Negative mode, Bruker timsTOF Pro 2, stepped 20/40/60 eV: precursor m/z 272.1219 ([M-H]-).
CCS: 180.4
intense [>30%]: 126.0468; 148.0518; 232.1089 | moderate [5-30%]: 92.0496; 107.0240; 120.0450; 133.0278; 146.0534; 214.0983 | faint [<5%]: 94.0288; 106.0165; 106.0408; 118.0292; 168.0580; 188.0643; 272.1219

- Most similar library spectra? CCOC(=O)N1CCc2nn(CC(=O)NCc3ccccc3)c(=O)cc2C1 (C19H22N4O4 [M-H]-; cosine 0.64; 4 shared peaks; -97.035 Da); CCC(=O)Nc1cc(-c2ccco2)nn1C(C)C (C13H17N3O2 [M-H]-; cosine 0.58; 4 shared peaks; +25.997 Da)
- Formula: C12H17F2N3O2
- Identify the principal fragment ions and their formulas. 232.1089 C12H14N3O2-; 148.0518 C7H6N3O-; 126.0468 C5H5FN3-
- What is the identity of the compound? N-[3-(difluoromethyl)-5-methyl-1H-pyrazol-4-yl]-2-(1-hydroxycyclopentyl)acetamide
- Structure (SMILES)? Cc1[nH]nc(C(F)F)c1NC(=O)CC1(O)CCCC1
